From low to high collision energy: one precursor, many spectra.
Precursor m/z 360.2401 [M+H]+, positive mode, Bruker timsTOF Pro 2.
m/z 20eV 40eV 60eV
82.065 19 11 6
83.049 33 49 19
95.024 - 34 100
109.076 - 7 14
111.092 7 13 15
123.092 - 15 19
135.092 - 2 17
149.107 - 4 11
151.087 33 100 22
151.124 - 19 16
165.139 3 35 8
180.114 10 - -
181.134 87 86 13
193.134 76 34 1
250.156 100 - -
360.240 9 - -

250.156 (C13H20N3O2+) rules the low-energy spectrum, and 95.024 (C4H3N2O+) rules the high-energy one.
Assign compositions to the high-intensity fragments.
250.156 C13H20N3O2+, 193.134 C11H17N2O+, 181.134 C10H17N2O+, 180.114 C9H14N3O+, 165.139 C10H17N2+, 151.124 C9H15N2+, 151.087 C8H11N2O+, 149.107 C9H13N2+
Molecular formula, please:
C19H29N5O2
Annotation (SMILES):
c1(C)c(C2OCCC2CNC(=O)c2cnn(CC(C)C)c2)c(C)nn1C
